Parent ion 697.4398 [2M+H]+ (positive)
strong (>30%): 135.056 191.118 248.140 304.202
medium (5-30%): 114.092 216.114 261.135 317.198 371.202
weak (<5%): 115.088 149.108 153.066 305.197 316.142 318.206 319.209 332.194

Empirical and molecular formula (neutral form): C18H28N4O3. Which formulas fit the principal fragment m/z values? 317.198 C17H25N4O2+, 304.202 C17H26N3O2+, 261.135 C13H17N4O2+, 248.140 C13H18N3O2+, 216.114 C12H14N3O+, 191.118 C11H15N2O+, 135.056 C7H7N2O+, 114.092 C6H12NO+. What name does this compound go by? 1-(1-tert-butyl-5-cyclopropyl-1H-pyrazole-3-carbonyl)-2-(methoxymethyl)pyrrolidine-2-carboxamide. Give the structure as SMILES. COCC1(C(N)=O)CCCN1C(=O)c1cc(C2CC2)n(C(C)(C)C)n1. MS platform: Bruker timsTOF Pro 2. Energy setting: 60 eV. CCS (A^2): 271.5.
